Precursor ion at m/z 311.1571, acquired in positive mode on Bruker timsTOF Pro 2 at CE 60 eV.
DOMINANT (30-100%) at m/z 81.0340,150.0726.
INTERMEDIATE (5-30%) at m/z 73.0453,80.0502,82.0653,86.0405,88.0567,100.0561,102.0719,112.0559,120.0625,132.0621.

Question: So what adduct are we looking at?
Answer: [M+H]+
Question: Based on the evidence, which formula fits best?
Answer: C16H20F2N2O2
Question: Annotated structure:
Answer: O=C(CN1CC(F)(F)CC1CO)N1CCc2ccccc2C1
